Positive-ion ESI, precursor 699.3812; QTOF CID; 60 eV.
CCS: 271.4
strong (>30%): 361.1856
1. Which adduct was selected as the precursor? [2M+Na]+
2. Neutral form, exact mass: 338.1954
3. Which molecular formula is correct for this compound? C16H26N4O4
